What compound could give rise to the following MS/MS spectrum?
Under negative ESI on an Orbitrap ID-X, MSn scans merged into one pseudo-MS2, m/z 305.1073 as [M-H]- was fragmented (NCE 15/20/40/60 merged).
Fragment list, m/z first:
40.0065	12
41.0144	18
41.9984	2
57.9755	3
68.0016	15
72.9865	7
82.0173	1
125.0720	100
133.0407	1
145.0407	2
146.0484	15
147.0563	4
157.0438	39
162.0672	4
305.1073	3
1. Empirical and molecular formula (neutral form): C14H18N4O2S
2. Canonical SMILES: N(C(=S)NC(=O)CC(C)C)n1c(C)cc(C)c(C#N)c1=O
